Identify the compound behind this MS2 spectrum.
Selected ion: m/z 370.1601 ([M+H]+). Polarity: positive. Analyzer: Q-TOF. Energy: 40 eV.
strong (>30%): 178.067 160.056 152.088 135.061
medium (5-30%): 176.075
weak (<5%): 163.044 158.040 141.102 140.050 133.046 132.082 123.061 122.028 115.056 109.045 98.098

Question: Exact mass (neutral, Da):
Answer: 369.1522
Question: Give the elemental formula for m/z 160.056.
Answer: C10H7FN+
Question: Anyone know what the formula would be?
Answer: C17H24FN3O3S
Question: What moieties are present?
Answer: sulfonamide; urea; benzene ring; piperidine; aryl fluoride
Question: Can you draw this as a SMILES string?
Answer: CS(=O)(=O)N1CCC(CNC(=O)N2CCc3cc(F)ccc3C2)CC1
